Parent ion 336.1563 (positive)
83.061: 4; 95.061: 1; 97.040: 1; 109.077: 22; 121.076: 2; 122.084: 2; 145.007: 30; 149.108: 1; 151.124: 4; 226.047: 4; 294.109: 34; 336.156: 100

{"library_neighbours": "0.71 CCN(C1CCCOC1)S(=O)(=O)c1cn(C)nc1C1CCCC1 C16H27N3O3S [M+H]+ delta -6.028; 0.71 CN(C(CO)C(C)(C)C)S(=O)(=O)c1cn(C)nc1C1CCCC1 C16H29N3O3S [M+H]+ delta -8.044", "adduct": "[M+H]+", "candidate_formulas": "C13H22FN3O6 (-0.7 ppm), C14H26FN3OS2 (-3.3 ppm), C14H23F2N3O2S (+3.3 ppm), C13H25ClF3NO3 (+4.5 ppm); 42 CHNOPSFCl formulas within 10 ppm", "formula": "C14H23F2N3O2S", "fragments": "294.109 C11H18F2N3O2S+, 145.007 C4H5N2O2S+, 109.077 C6H9N2+, 83.061 C4H7N2+", "smiles": "C1(c2nn(C)cc2S(=O)(=O)N(CC(F)F)C(C)C)CCCC1", "name": "3-cyclopentyl-N-(2,2-difluoroethyl)-1-methyl-N-(propan-2-yl)-1H-pyrazole-4-sulfonamide", "instrument": "Bruker timsTOF Pro 2", "collision_energy": "20/40/60 eV combined"}
